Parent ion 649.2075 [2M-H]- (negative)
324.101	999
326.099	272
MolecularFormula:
C16H20ClNO4
Product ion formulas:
324.101 C16H19ClNO4-
MS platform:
Bruker timsTOF Pro 2
CE:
20 eV
Collision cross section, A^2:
242.9
